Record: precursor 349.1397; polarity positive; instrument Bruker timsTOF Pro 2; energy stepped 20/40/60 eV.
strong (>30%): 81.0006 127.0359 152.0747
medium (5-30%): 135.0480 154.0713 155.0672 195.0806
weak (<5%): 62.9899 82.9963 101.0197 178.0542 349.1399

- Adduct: [M+H]+
- What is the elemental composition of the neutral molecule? C15H22F2N2O3S
- Suggested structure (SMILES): Fc1ccc(C(CC)NC(=O)NC(C)CCS(C)(=O)=O)c(F)c1
